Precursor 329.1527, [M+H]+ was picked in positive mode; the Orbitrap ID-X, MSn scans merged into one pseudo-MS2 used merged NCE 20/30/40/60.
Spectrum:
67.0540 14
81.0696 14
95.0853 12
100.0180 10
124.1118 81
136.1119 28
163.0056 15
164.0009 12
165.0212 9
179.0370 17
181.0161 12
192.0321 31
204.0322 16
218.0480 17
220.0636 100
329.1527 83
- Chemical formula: C18H21ClN4
- Give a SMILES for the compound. Clc1ccc2nc(N3CC(N4CC5CCCC5C4)C3)cnc2c1
